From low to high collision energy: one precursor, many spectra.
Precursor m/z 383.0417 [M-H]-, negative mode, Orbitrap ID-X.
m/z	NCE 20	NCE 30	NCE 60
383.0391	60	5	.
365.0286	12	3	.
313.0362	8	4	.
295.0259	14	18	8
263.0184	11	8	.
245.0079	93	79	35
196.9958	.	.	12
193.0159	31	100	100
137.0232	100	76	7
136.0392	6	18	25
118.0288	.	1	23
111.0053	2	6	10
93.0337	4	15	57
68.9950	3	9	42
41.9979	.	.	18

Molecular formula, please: C17H12ClF3N2O3
Which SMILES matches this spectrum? O=C(c1ccccc1O)N1N=C(c2ccc(Cl)cc2)CC1(O)C(F)(F)F
